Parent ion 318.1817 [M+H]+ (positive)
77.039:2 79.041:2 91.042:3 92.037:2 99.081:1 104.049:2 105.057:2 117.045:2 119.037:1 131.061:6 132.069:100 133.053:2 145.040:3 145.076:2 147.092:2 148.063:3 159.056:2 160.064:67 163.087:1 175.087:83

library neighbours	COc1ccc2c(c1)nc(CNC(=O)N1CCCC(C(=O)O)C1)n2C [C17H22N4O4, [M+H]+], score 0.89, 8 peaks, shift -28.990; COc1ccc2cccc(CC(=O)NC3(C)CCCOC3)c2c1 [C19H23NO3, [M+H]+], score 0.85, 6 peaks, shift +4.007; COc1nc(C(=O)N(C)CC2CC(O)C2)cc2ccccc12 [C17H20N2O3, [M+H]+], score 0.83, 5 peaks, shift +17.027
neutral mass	317.1739
formula	C17H23N3O3
precursor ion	C17H24N3O3+
fragments	175.087 C10H11N2O+, 160.064 C9H8N2O+, 145.040 C8H5N2O+, 132.069 C8H8N2+, 131.061 C8H7N2+
smiles	COc1ccc2c(c1)nc(CNC(=O)C1CCCOC1C)n2C
instrument	Bruker timsTOF Pro 2
collision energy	60 eV
ccs	178.3
